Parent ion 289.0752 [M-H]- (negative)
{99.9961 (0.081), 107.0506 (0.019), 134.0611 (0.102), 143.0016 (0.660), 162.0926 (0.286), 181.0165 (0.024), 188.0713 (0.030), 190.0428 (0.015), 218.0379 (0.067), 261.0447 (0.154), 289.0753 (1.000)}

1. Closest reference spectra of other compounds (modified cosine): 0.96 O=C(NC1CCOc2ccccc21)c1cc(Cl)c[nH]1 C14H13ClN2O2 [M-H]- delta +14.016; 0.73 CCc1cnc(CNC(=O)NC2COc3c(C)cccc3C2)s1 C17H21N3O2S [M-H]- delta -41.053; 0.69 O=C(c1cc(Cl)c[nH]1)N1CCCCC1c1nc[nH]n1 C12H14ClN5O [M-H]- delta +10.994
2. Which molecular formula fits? C15H15ClN2O2
3. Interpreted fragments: 261.0447 C13H10ClN2O2-; 188.0713 C11H10NO2-; 162.0926 C10H12NO-; 143.0016 C5H4ClN2O-; 134.0611 C8H8NO-; 99.9961 C4H3ClN-
4. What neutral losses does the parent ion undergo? C2H4 (ethylene) to 261.0447
5. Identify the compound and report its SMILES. Cc1cccc2c1OCCC2NC(=O)c1cc(Cl)c[nH]1
6. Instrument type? Bruker timsTOF Pro 2
7. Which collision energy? 20 eV
8. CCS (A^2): 173.5
